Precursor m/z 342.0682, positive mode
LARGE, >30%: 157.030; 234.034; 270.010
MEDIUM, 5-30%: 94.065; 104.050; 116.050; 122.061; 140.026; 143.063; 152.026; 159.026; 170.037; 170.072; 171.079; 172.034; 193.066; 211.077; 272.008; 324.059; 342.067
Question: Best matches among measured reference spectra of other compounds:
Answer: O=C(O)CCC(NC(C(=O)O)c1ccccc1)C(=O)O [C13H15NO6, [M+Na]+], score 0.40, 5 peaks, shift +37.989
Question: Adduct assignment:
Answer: [M+H]+
Question: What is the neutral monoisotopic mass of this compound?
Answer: 341.0601
Question: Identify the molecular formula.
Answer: C14H16ClN3O3S
Question: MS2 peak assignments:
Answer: 270.010 C10H9ClN3O2S+; 234.034 C10H8N3O2S+; 140.026 C7H7ClN+; 122.061 C7H8NO+; 94.065 C6H8N+
Question: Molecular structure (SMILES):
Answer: O=S(=O)(Nc1cccc(CO)c1Cl)c1ccnn1C1CCC1
Question: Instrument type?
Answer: Bruker timsTOF Pro 2
Question: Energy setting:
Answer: 20/40/60 eV combined
Question: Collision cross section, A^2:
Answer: 168.2
